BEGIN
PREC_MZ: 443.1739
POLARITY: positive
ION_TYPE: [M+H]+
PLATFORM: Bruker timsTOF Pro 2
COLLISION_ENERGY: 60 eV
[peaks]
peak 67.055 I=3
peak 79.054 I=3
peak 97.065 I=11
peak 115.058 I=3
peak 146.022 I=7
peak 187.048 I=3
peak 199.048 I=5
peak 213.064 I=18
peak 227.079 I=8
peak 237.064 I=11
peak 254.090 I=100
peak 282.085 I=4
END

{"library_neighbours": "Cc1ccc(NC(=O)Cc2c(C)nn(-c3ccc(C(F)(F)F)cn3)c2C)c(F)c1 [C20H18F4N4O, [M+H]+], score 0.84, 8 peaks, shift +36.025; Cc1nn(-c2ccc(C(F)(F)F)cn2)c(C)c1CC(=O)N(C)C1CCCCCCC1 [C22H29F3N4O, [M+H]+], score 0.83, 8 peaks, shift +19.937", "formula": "C20H25F3N4O2S", "smiles": "CSC1(CNC(=O)Cc2c(C)nn(-c3ccc(C(F)(F)F)cn3)c2C)CCOCC1"}
